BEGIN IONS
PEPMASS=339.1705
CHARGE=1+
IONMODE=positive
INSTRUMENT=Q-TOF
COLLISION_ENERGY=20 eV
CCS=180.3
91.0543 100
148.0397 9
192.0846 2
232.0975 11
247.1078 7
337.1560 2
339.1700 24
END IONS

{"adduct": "[M+H]+", "neutral_mass": "338.1630", "precursor_ion": "C20H23N2O3+", "fragments": "247.1078 C13H15N2O3+; 232.0975 C13H14NO3+; 148.0397 C8H6NO2+; 91.0543 C7H7+", "neutral_losses": "C7H8 (toluene) to 247.1078", "diagnostic_ions": "91.0543 = benzyl/tropylium", "formula": "C20H22N2O3", "rdbe": "11", "groups": "amide; benzene ring; pyrrolidine", "smiles": "NC(=O)c1ccc(C(=O)N2CCC(COCc3ccccc3)C2)cc1"}
